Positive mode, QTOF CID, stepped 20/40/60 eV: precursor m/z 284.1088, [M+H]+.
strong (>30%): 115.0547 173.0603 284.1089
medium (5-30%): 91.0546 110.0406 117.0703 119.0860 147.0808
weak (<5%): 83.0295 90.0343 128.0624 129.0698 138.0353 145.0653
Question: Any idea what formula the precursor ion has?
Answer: C17H15FNO2+
Question: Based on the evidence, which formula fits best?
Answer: C17H14FNO2
Question: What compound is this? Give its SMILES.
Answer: Fc1ccccc1NC(=O)c1oc2ccc(C)cc2c1C
